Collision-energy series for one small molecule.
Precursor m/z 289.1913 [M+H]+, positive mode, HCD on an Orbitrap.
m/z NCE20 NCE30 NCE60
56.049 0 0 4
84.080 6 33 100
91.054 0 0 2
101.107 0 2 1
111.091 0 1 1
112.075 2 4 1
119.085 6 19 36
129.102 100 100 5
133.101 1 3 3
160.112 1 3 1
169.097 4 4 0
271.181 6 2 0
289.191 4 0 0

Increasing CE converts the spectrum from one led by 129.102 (C6H13N2O+) to one led by 84.080 (C5H10N+).
{"fragments": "129.102 C6H13N2O+, 119.085 C9H11+, 84.080 C5H10N+", "formula": "C17H24N2O2", "smiles": "Cc1ccc(CCC(=O)NC2CCCCNC2=O)c(C)c1", "name": "3-(2,4-dimethylphenyl)-N-(2-oxoazepan-3-yl)propanamide"}
